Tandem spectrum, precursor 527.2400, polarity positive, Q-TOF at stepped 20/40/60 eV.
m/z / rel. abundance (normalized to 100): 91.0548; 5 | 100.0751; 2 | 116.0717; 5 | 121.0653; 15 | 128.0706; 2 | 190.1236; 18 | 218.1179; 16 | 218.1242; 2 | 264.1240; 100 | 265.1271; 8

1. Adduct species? [2M+H]+
2. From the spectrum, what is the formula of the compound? C14H17NO4
3. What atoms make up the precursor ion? C28H35N2O8+
4. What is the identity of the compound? (2R)-1-[2-(3-methylphenoxy)acetyl]pyrrolidine-2-carboxylic acid
5. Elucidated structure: Cc1cccc(OCC(=O)N2CCCC2C(=O)O)c1
